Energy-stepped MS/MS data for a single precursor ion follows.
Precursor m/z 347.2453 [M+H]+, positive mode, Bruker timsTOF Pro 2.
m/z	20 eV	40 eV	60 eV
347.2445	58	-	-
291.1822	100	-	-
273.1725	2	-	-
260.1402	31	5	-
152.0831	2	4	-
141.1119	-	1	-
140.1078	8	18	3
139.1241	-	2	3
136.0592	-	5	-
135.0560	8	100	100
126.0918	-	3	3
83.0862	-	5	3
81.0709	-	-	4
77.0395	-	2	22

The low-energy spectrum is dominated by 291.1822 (C15H23N4O2+), the high-energy spectrum by 135.0560 (C7H7N2O+).
Q: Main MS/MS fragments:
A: 291.1822 C15H23N4O2+, 260.1402 C14H18N3O2+, 140.1078 C8H14NO+, 135.0560 C7H7N2O+, 77.0395 C6H5+
Q: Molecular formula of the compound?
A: C19H30N4O2
Q: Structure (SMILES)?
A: CNC(=O)C1CCC(NC(=O)c2cc(C3CC3)n(C(C)(C)C)n2)CC1
